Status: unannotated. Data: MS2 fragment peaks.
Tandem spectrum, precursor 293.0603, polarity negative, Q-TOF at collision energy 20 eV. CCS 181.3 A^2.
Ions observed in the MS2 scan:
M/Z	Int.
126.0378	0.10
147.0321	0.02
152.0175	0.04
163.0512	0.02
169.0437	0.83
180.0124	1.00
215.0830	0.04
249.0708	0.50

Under [M-H]-, neutral M equals 293.0603 + 1.0073 = 294.0676 Da.
Of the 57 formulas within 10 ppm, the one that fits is C13H14N2O4S (+0.5 ppm, RDBE 8).
So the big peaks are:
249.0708 C12H13N2O2S-, loss of carbon dioxide (CO2)
169.0437 C7H9N2OS-, loss of C6H4O3
152.0175 C7H6NOS-, loss of C6H7NO3
126.0378 C6H8NS-, loss of C7H5NO4
Explained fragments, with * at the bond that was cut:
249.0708 *c1ccc(CNC(=O)c2cnc(C(C)C)s2)o1
169.0437 *NC(=O)c1cnc(C(C)C)s1
152.0175 *C(=O)c1cnc(C(C)C)s1
126.0378 *c1cnc(C(C)C)s1
Best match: 5-({[2-(propan-2-yl)-1,3-thiazol-5-yl]formamido}methyl)furan-2-carboxylic acid (C13H14N2O4S), SMILES CC(C)c1ncc(C(=O)NCc2ccc(C(=O)O)o2)s1
